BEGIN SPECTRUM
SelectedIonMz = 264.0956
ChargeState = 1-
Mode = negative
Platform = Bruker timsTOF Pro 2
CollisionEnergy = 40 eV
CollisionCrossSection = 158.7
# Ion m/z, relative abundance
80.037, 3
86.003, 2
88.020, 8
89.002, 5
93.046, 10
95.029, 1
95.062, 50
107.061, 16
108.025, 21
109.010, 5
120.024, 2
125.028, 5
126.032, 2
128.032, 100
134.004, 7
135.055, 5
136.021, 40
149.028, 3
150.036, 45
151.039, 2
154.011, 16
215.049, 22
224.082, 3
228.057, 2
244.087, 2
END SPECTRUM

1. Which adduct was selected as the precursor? [M-H]-
2. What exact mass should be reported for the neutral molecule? 265.1027
3. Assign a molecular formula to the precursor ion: C13H12F2N3O-
4. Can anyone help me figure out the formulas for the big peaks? 215.049 C11H6FN3O-, 154.011 C7H2F2NO-, 150.036 C8H5FNO-, 136.021 C7H3FNO-, 128.032 C6H4F2N-, 108.025 C6H3FN-, 107.061 C6H7N2-, 95.062 C5H7N2-
5. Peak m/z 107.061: C6H7N2-
6. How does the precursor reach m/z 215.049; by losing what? C2H6F
7. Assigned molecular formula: C13H13F2N3O
8. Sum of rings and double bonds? 8
9. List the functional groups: amide; benzene ring; imidazole; aryl fluoride
10. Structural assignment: CCc1nccn1CC(=O)Nc1cc(F)ccc1F
11. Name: N-(2,5-difluorophenyl)-2-(2-ethyl-1H-imidazol-1-yl)acetamide
